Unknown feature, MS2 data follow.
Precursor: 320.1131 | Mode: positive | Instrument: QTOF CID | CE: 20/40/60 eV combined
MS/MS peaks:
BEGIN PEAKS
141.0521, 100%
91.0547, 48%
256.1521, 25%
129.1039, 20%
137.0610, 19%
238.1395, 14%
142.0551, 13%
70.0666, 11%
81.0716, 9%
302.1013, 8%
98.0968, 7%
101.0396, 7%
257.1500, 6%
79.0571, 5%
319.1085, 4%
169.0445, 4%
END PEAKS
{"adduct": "[M+H]+", "neutral_mass": "319.1054", "precursor_ion": "C14H20F2NO3S+", "fragments": "141.0521 C8H7F2+; 91.0547 C7H7+; 70.0666 C4H8N+", "diagnostic_ions": "91.0547 = benzyl/tropylium", "formula": "C14H19F2NO3S", "rdbe": "5", "groups": "alcohol; sulfonamide; benzene ring", "name": "1-[4-(difluoromethyl)phenyl]-N-[(1R,2R)-2-hydroxycyclohexyl]methanesulfonamide", "smiles": "O=S(=O)(Cc1ccc(C(F)F)cc1)NC1CCCCC1O"}
